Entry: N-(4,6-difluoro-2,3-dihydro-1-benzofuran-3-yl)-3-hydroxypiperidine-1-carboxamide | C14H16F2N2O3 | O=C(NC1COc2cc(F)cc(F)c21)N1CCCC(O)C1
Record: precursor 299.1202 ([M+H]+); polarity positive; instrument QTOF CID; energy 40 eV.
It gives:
84.082 100 C5H10N+
85.066 2 C5H9O+
102.092 3 C5H12NO+
110.061 9
127.036 99 C7H5F2+
127.087 14 C6H11N2O+
128.071 11 C6H10NO2+
145.098 8 C6H13N2O2+
155.031 48 C8H5F2O+
